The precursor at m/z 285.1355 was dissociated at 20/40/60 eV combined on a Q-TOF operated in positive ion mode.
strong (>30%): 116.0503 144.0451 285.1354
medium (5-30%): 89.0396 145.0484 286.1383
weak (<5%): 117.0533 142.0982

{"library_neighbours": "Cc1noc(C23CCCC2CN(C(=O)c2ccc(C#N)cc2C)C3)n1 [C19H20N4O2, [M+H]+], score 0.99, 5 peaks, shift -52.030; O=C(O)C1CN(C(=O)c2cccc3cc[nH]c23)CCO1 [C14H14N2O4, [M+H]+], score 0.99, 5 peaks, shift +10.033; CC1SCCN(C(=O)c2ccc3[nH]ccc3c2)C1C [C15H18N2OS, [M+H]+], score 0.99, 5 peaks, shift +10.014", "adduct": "[M+H]+", "candidate_formulas": "C12H17FN4O3 (-0.9 ppm), C7H18ClFN8O (+2.1 ppm), C15H16N4O2 (+3.2 ppm), C7H21ClN8S (-5.7 ppm); 26 CHNOPSFCl formulas within 10 ppm", "formula": "C15H16N4O2", "smiles": "N#CCc1ccccc1C(=O)N1CCN2C(=O)NCC2C1"}
